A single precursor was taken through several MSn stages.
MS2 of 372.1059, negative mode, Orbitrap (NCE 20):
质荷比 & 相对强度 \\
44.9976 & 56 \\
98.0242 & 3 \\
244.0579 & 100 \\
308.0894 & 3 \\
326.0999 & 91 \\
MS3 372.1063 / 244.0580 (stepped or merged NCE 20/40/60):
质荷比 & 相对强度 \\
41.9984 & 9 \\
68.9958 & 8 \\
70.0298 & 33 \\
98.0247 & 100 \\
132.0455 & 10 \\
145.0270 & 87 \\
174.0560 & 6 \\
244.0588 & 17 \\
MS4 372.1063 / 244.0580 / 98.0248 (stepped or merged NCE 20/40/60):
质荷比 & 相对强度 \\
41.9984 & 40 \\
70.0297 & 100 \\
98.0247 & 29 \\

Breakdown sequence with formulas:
C17H17F3NO5-, minus C3H9FO4 gives C14H8F2NO-
Question: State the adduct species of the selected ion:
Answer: [M+HCOO]-
Question: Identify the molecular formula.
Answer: C16H16F3NO3
Question: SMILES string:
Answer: CC(O)(CNC(=O)c1ccccc1C(F)(F)F)Cc1ccco1
